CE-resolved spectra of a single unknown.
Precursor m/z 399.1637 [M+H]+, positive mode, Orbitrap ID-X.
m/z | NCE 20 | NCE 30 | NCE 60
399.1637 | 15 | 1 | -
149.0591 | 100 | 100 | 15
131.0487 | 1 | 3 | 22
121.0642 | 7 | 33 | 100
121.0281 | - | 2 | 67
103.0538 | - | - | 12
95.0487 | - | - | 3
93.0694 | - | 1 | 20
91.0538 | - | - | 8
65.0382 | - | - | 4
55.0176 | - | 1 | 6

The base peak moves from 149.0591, C9H9O2+, at the lowest energy to 121.0642, C8H9O+, at the highest.
Which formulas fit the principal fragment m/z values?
149.0591 C9H9O2+, 131.0487 C9H7O+, 121.0642 C8H9O+, 121.0281 C7H5O2+, 103.0538 C8H7+, 93.0694 C7H9+
MolecularFormula:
C18H21F3N4O3
Top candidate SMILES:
CCOc1ccccc1C(=O)N1CCC(n2nc(C(F)(F)F)n(C)c2=O)CC1
